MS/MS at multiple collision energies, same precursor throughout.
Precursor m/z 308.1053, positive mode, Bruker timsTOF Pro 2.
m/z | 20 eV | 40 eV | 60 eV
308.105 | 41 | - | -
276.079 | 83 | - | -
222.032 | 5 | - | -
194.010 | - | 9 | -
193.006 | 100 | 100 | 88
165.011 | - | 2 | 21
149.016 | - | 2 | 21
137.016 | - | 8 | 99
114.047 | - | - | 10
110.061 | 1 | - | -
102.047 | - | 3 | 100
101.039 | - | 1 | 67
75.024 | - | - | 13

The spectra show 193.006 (C10H6ClO2+) as the strongest signal at low energy, with 102.047 (C8H6+) taking its place at high energy.
ADDUCT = [M+H]+
FORMULA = C16H18ClNO3
SMILES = COC1CCN(C(=O)c2oc3ccc(Cl)cc3c2C)CC1
